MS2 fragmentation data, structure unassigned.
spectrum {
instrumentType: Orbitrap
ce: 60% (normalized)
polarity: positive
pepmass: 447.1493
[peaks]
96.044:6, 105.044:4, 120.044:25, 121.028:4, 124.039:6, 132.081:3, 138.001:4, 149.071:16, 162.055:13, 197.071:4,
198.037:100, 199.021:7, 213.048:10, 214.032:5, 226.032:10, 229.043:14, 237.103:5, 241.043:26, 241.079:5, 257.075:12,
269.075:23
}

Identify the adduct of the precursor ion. [M+H]+
Give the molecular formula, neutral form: C24H22N4O3S
Annotated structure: CCN1C(=O)c2cccnc2Sc2cc(CNC(=O)c3ccc(NC(C)=O)cc3)ccc21
Which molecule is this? 4-ACETAMIDO-N-[(6-ETHYL-5-OXO-5,6-DIHYDROPYRIDO[2,3-B][1,5]BENZOTHIAZEPIN-9-YL)METHYL]BENZAMIDE
